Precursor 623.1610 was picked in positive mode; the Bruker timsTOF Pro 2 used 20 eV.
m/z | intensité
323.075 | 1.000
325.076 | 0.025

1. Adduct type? [2M+Na]+
2. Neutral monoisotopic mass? 300.0856
3. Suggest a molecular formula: C12H14F2N4OS
